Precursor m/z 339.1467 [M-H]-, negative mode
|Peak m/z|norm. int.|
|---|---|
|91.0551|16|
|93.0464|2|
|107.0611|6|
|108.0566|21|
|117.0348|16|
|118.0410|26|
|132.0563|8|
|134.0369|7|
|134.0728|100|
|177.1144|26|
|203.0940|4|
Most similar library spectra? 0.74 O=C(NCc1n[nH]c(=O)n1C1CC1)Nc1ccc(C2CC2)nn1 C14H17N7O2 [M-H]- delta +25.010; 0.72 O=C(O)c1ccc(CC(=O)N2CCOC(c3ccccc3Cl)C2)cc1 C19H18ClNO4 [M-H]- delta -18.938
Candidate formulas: C11H20N10OS (-0.7 ppm), C17H28Cl2F2 (+1.1 ppm), C18H20N4O3 (+1.3 ppm), C15H30ClO4P (-9.0 ppm); 51 CHNOPSFCl formulas within 10 ppm
Neutral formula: C18H20N4O3
Ion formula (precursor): C18H19N4O3-
Which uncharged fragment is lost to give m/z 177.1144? C9H6O3
Known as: 4-{2-[4-(3-methylpyrazin-2-yl)piperazin-1-yl]-2-oxoethyl}benzoic acid
Give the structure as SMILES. Cc1nccnc1N1CCN(C(=O)Cc2ccc(C(=O)O)cc2)CC1
Instrument: Bruker timsTOF Pro 2
Collision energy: 40 eV
Collision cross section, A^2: 190.9
